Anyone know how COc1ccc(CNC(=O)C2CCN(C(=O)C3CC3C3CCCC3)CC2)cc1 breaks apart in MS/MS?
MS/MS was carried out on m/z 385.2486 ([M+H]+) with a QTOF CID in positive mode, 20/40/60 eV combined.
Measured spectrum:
30-100% | 121.066; 385.249
5-30% | 91.055; 112.077; 249.161
0-5% | 77.040; 119.086
Collision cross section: 195.8
